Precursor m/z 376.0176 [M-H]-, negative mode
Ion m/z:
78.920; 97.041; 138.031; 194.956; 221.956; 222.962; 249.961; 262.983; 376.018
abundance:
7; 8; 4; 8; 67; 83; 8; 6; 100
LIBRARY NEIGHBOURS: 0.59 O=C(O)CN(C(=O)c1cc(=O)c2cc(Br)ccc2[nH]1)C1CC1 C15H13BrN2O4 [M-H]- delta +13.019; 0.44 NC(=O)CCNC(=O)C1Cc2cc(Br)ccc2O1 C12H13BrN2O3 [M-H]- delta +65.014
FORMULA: C13H12BrN7O2
FRAGMENTS: 222.962 C7H4BrN4-, 138.031 C5H4N3O2-, 97.041 C4H5N2O-, 78.920 Br-
SMILES: CNC(=O)Cc1noc(Cn2nnc(-c3ccc(Br)cc3)n2)n1
INSTRUMENT: Bruker timsTOF Pro 2
COLLISION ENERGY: 20 eV
CCS: 180.3
